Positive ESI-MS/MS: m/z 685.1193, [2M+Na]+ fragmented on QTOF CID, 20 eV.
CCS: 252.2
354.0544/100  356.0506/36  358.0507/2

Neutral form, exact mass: 331.0645
Suggest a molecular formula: C14H18ClNO4S
What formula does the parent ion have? C28H36Cl2N2NaO8S2+
